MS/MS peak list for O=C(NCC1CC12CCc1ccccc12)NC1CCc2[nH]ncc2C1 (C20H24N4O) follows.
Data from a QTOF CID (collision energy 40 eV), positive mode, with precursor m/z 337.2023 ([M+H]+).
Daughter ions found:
(91.0549 5)
(94.0656 3)
(115.0549 19)
(121.0765 37)
(128.0628 4)
(129.0705 100)
(138.1033 5)
(142.0784 7)
(157.1018 59)
(164.0824 16)
(174.1272 2)
Collision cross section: 172.9
